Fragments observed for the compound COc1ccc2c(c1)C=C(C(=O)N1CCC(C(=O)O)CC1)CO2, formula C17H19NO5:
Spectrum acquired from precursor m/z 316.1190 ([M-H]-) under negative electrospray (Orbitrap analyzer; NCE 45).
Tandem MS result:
strong (>30%): 146.0367
medium (5-30%): 121.0290 136.0761 145.0289 161.0601 175.0393 178.0265 229.1099 256.0971 257.1051
weak (<5%): 128.0712 173.0238 174.0314 201.0552 228.0785
